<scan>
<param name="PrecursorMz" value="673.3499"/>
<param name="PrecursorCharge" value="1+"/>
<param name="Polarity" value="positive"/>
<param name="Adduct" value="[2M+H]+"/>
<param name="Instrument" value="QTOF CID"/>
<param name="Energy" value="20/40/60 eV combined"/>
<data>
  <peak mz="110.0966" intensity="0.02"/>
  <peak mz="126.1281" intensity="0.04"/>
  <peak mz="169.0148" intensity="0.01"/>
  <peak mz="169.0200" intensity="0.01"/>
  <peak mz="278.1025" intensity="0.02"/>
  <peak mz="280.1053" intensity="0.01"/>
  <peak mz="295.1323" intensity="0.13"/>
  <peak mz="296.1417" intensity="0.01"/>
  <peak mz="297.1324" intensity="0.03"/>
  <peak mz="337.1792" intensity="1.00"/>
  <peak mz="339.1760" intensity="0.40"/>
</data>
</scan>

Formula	C17H25ClN4O
Fragments	337.1792 C17H26ClN4O+, 295.1323 C14H20ClN4O+, 126.1281 C8H16N+
Groups	amide, tertiary amine, pyrrolidine, pyrazole, aryl chloride
Smiles	CC(C)N1C2CCC1CN(C(=O)c1[nH]nc(C3CC3)c1Cl)CC2
